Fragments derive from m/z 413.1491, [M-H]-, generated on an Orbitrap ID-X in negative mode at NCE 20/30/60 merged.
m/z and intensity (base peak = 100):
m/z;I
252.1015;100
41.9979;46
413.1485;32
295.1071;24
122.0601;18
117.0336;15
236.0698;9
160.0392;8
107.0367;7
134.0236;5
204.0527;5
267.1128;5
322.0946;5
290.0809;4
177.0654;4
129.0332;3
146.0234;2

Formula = C25H22N2O4
Smiles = COc1cccc(NC(=O)C(Cc2ccccc2)NC(=O)c2cc3ccccc3o2)c1
Name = EiM08-08779
